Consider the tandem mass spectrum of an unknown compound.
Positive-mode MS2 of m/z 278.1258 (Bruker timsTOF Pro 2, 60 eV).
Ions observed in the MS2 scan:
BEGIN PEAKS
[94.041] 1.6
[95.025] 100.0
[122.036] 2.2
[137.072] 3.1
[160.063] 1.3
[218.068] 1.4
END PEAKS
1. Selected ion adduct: [M+H]+
2. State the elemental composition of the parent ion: C12H16N5O3+
3. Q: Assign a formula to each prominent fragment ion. 137.072 C7H9N2O+; 95.025 C4H3N2O+
4. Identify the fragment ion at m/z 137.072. C7H9N2O+
5. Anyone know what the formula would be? C12H15N5O3
6. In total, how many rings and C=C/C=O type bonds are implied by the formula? 8
7. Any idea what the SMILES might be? CCCn1cc(C(=O)Nc2ccn(CC(=O)O)n2)cn1
8. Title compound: 2-[3-(1-propyl-1H-pyrazole-4-amido)-1H-pyrazol-1-yl]acetic acid
